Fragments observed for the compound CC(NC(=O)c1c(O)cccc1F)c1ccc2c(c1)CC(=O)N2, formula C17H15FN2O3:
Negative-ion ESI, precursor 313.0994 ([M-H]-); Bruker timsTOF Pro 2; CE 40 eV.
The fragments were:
strong (>30%): 111.0253 [C6H4FO-] 158.0612 [C10H8NO-]
medium (5-30%): 91.0195 154.0312 [C7H5FNO2-] 157.0531 [C10H7NO-]
